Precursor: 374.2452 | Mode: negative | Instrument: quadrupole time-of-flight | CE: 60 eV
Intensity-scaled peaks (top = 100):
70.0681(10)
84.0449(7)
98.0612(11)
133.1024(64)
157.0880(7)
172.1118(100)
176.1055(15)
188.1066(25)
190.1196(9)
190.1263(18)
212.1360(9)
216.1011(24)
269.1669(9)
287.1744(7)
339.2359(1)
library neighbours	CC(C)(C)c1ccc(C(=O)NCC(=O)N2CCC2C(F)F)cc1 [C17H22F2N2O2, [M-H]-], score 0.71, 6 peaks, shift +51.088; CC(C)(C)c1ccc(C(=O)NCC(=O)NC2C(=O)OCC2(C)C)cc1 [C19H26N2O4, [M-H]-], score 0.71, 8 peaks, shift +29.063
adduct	[M-H]-
neutral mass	375.2522
formula	C21H33N3O3
precursor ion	C21H32N3O3-
fragments	216.1011 C13H14NO2-; 188.1066 C12H14NO-; 172.1118 C12H14N-; 133.1024 C10H13-; 98.0612 C5H8NO-
smiles	CC(C)(C)c1ccc(C(=O)NCC(=O)NCC(C)(C)N2CCOCC2)cc1
